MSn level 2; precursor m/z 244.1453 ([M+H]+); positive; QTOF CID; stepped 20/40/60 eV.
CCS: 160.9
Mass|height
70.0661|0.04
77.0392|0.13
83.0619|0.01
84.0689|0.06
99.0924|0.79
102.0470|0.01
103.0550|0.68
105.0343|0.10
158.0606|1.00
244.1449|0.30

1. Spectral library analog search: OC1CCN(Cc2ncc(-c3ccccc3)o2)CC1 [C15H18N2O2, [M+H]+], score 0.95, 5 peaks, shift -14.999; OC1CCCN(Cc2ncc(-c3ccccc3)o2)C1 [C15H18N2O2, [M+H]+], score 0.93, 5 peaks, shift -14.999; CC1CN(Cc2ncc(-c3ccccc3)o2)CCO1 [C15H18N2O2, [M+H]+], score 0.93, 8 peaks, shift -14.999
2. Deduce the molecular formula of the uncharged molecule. C14H17N3O
3. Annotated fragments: 158.0606 C10H8NO+, 99.0924 C5H11N2+, 77.0392 C6H5+
4. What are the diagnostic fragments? 77.0392 = phenyl
5. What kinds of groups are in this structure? secondary amine; tertiary amine; benzene ring; piperazine
6. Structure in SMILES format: c1ccc(-c2cnc(CN3CCNCC3)o2)cc1
